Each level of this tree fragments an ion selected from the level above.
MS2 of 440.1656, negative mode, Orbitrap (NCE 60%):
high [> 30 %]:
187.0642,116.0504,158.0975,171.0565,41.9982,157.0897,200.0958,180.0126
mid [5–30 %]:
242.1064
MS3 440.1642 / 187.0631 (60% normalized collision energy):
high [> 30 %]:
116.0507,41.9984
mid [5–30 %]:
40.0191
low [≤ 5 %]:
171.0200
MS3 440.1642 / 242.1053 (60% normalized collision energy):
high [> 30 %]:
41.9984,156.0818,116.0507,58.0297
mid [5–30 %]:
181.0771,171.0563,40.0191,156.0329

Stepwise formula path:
C23H26N3O4S-, minus C9H12NO2S gives C14H14N2O2-
Selected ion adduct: [M-H]-. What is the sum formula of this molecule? C23H27N3O4S. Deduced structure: CCc1noc(NC(C)=O)c1-c1ccc(C)c(S(=O)(=O)Nc2c(C)cc(C)cc2C)c1. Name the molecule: N-(3-ETHYL-4-{4-METHYL-3-[(2,4,6-TRIMETHYLPHENYL)SULFAMOYL]PHENYL}-1,2-OXAZOL-5-YL)ACETAMIDE.
